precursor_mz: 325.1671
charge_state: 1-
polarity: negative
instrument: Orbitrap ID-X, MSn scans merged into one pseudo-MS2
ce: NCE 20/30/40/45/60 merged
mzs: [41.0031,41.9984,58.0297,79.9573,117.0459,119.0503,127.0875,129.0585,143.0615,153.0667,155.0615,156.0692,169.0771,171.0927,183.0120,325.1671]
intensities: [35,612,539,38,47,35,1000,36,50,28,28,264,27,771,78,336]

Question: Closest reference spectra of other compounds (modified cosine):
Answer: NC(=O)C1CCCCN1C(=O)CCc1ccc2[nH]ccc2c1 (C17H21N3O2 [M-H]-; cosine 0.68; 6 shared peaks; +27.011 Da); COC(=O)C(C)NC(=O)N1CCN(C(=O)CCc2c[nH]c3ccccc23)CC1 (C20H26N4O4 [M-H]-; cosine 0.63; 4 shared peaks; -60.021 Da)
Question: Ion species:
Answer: [M-H]-
Question: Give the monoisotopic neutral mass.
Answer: 326.1743
Question: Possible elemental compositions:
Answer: C18H22N4O2 (+0.3 ppm), C13H25F3N4S (-2.5 ppm), C12H28Cl2N6 (-2.7 ppm), C15H23FN4O3 (-3.2 ppm), C13H22F4N4O (+4.3 ppm); 16 CHNOPSFCl formulas within 5 ppm
Question: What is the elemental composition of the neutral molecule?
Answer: C18H22N4O2
Question: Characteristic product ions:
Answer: 41.9984 = cyanate
Question: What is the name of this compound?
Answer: N1-(2-ethylquinolin-4-yl)piperidine-1,3-dicarboxamide
Question: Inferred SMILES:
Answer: CCc1cc(NC(=O)N2CCCC(C(N)=O)C2)c2ccccc2n1
